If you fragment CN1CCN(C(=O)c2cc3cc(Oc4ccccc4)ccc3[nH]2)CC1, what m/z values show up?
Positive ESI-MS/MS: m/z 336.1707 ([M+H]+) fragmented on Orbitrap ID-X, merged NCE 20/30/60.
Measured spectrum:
1) 101.1069,100 [C5H13N2+]
2) 236.0707,58 [C15H10NO2+]
3) 336.1710,38 [C20H22N3O2+]
4) 181.0648,28
5) 208.0759,18 [C14H10NO+]
6) 127.0862,18 [C6H11N2O+]
7) 58.0651,9 [C3H8N+]
8) 223.0631,8
9) 99.0913,4 [C5H11N2+]
10) 153.0699,2
